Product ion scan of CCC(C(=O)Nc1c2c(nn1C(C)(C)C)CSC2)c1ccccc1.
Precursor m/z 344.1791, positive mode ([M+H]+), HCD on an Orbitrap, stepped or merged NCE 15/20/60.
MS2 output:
91.0538  40 "C7H7+", 96.0552  13, 119.0852  9 "C9H11+", 142.0430  41 "C5H8N3S+", 288.1165  100 "C15H18N3OS+", 344.1769  4 "C19H26N3OS+"
